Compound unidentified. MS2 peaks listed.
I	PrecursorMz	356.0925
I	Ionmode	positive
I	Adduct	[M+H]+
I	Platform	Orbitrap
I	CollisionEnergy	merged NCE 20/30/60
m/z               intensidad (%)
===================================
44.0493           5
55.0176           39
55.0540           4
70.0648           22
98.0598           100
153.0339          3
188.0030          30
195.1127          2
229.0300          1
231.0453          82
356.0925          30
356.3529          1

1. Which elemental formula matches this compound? C16H19Cl2N3O2
2. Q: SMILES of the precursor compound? C1CCC(C(=O)N2CCN(c3c(Cl)cccc3Cl)CC2)NC1=O
3. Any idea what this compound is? (6R)-6-[4-(2,6-dichlorophenyl)piperazine-1-carbonyl]piperidin-2-one
